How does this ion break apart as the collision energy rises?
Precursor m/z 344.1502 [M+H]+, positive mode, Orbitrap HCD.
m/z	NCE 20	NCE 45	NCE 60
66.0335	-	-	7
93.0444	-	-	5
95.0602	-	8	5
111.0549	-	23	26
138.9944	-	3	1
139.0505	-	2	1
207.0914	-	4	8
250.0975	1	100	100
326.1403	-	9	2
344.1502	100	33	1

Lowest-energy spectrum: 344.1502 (C20H18N5O+) on top. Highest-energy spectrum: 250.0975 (C15H12N3O+) on top.
Top-ranked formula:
C20H17N5O
What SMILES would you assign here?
Cc1cncc(C(=O)Nc2cccc(-c3cn4cccc(C)c4n3)c2)n1
